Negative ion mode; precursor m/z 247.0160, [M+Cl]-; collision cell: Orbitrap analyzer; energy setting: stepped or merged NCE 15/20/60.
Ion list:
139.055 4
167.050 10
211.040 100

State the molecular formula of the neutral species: C13H8O3
Which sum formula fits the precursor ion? C13H8ClO3-
Formula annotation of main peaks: 211.040 C13H7O3-, 167.050 C12H7O-
Neutral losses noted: ClH (hydrogen chloride) to 211.040
Compound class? Coumarins and derivatives
Which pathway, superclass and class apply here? Shikimates and Phenylpropanoids; Coumarins
Give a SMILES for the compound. c12cc(O)ccc1c1ccccc1c(=O)o2
Title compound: urolithin B
Exam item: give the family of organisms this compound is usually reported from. Lythraceae
